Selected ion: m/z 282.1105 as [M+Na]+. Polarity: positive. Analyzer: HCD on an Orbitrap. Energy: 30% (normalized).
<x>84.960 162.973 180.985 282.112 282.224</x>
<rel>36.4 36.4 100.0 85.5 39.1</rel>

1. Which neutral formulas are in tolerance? C15H17NO3 (+1.7 ppm), C13H19F2NS (+2.5 ppm), C12H18FNO4 (-2.7 ppm), C10H18ClN5O (+5.0 ppm); 8 CHNOPSFCl formulas within 5 ppm
2. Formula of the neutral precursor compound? C15H17NO3
